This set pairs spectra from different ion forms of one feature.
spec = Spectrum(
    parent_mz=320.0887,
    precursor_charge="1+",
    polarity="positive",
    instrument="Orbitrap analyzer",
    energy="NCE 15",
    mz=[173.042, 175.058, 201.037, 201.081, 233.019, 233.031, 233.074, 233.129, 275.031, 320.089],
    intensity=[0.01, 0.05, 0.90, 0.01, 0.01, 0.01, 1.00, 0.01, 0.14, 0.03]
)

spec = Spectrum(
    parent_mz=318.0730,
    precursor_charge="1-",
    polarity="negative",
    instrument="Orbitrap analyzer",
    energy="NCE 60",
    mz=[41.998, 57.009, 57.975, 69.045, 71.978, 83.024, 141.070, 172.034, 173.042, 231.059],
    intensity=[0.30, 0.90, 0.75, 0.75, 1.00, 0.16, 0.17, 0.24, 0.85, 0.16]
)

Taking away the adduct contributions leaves 319.0814 from 320.0887 as [M+H]+, 319.0803 from 318.0730 as [M-H]-.
1. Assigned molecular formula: C15H17N3OS2
2. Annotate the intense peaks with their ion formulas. from the [M-H]- precursor, 173.042 C11H9S-; 71.978 CN2S-; 57.975 CNS-; 57.009 CHN2O-; 41.998 CNO-
3. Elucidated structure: CCNC(=S)NNC(=O)c1csc(C)c1-c1ccccc1
